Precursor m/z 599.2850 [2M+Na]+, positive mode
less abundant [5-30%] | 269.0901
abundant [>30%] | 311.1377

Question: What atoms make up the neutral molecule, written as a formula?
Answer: C16H20N2O3
Question: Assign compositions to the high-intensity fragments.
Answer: 311.1377 C16H20N2NaO3+; 269.0901 C13H14N2NaO3+
Question: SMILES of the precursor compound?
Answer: O=C(Cc1c[nH]c2ccccc12)NCCC(=O)OC(C)C
Question: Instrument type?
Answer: Bruker timsTOF Pro 2
Question: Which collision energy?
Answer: 40 eV
Question: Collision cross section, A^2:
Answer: 246.9
